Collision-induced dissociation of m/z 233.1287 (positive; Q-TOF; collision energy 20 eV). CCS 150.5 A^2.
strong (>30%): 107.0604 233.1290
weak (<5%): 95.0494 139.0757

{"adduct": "[M+H-H2O]+", "candidate_formulas": "C13H18N2O3 (+1.0 ppm), C10H19FN2O4 (-3.6 ppm), C7H19N6O2P (+5.1 ppm); 10 CHNOPSFCl formulas within 10 ppm", "formula": "C13H18N2O3", "smiles": "O=C(O)C(CNc1ccccn1)C1CCOCC1"}
